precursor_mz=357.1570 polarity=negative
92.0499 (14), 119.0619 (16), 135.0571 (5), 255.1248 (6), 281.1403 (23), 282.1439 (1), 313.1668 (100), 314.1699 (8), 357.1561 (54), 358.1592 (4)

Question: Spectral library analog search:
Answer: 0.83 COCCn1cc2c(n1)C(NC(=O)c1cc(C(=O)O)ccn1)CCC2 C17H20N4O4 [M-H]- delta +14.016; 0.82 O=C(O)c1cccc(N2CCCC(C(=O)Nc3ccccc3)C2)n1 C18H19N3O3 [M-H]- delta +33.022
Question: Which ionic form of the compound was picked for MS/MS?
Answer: [M-H]-
Question: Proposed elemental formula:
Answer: C18H22N4O4
Question: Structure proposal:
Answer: COCCn1cc2c(n1)C(NC(=O)c1ccc(C(=O)O)c(C)n1)CCC2
Question: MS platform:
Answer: Bruker timsTOF Pro 2
Question: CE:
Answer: stepped 20/40/60 eV
Question: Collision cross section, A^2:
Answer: 208.1
